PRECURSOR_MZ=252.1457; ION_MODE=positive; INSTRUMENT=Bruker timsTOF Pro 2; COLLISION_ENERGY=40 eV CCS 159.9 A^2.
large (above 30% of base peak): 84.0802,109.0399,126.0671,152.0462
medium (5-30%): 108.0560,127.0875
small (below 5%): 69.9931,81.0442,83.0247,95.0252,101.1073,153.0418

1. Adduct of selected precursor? [M+H]+
2. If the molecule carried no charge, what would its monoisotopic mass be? 251.1382
3. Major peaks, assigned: 152.0462 C6H6N3O2+; 126.0671 C5H8N3O+; 109.0399 C5H5N2O+; 108.0560 C5H6N3+; 84.0802 C5H10N+
4. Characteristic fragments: 84.0802 = tetrahydropyridinium (piperidine type)
5. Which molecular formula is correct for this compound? C11H17N5O2
6. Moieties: methoxy; secondary amine; urea; piperidine; pyrimidine
7. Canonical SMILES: COc1nccc(NC(=O)NC2CCCNC2)n1
